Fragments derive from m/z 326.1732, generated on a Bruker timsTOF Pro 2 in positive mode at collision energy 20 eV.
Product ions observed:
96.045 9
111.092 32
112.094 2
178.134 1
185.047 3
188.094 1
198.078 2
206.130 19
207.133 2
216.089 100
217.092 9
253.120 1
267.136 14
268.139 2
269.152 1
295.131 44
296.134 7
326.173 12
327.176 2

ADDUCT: [M+H]+
FORMULA: C16H19N7O
SMILES: Cc1nn(C)c(C)c1C1C(Nc2ccc(C#N)nn2)CC(=O)N1C
